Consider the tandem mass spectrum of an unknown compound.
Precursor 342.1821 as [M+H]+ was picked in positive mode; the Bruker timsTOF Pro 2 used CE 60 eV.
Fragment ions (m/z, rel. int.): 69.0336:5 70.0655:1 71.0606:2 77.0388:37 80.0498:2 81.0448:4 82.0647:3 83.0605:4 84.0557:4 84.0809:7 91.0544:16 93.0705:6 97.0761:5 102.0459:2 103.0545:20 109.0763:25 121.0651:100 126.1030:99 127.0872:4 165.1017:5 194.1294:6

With [M+H]+ as the ion type, we get M = 342.1821 - 1.0073 = 341.1748.
Neutral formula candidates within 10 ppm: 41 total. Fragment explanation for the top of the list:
C12H23N9OS +0.6 ppm, 100%
C16H24FN3O4 -0.8 ppm, 100%
C19H23N3O3 +2.6 ppm, 100%
C14H24ClN7O +5.1 ppm, 100%
Result: C19H23N3O3 (+2.6 ppm, RDBE 10). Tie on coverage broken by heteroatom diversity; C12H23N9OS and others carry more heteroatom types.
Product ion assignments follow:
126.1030 C6H12N3+, loss of C13H12O3
121.0651 C8H9O+, loss of C11H15N3O2
109.0763 C6H9N2+, loss of C13H15NO3
103.0545 C8H7+, loss of C11H17N3O3
91.0544 C7H7+, loss of C12H17N3O3; benzyl/tropylium
84.0809 C5H10N+, loss of C14H14N2O3; tetrahydropyridinium (piperidine type)
77.0388 C6H5+, loss of C13H19N3O3; phenyl
Substructure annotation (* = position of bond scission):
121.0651 *Cc1ccc(C)c(O)c1
103.0545 *Cc1ccc(C)c(*)c1
91.0544 *c1ccc(C)c(*)c1
84.0809 *C1CCCN(*)C1
Conclusion: 1-[3-(5-cyclopropyl-1,2,4-oxadiazol-3-yl)piperidin-1-yl]-2-(3-hydroxy-4-methylphenyl)ethan-1-one, C19H23N3O3, Cc1ccc(CC(=O)N2CCCC(c3noc(C4CC4)n3)C2)cc1O.
